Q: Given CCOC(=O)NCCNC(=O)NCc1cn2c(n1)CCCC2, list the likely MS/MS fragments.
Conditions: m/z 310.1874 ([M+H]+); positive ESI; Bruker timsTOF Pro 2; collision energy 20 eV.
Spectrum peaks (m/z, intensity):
135.093 100
152.119 64
178.098 48
310.188 35
